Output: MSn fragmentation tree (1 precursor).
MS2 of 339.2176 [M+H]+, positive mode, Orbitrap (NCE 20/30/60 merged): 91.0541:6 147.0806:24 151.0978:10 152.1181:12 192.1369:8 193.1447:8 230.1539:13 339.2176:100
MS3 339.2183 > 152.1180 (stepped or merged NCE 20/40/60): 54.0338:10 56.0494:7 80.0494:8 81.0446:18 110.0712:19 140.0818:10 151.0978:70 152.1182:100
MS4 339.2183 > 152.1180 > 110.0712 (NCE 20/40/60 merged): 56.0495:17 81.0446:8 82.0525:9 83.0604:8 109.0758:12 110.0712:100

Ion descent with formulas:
C20H27N4O+ -(C12H13NO)-> C8H14N3+ -(C3H6)-> C5H8N3+
1. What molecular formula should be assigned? C20H26N4O
2. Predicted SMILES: Cc1nc(N2CCCC2)nc(C)c1NC(=O)CCCc1ccccc1
